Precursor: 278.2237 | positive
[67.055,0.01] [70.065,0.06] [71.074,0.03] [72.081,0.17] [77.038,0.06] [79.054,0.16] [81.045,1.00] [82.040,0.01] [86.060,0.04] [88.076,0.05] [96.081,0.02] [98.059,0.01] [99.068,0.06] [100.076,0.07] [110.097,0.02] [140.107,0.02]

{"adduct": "[M+H]+", "formula": "C16H27N3O", "fragments": "81.045 C4H5N2+; 79.054 C6H7+; 72.081 C4H10N+", "smiles": "CC(C)n1ccnc1CN1CCOCC(C2CCC2)C1", "instrument": "Bruker timsTOF Pro 2", "collision_energy": "60 eV", "ccs": "167.6"}
